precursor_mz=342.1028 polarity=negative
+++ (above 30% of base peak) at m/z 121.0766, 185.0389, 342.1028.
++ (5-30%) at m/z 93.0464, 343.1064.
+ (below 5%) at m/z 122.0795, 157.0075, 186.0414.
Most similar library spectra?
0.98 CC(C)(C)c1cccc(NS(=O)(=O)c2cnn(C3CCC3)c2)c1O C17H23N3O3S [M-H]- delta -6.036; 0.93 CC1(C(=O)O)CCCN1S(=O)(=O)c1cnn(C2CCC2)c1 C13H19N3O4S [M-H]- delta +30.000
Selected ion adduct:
[M-H]-
Suggest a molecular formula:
C16H17N5O2S
Identify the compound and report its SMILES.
c1ccc(-c2cc(NS(=O)(=O)c3cnn(C4CCC4)c3)[nH]n2)cc1
MS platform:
Bruker timsTOF Pro 2
Which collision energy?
stepped 20/40/60 eV
CCS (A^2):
184.8
